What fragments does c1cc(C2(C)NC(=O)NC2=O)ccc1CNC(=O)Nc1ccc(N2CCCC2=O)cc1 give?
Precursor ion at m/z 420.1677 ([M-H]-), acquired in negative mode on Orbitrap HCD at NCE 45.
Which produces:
    218.094	100
    41.998	93
    175.088	66
    132.082	15
    244.072	9
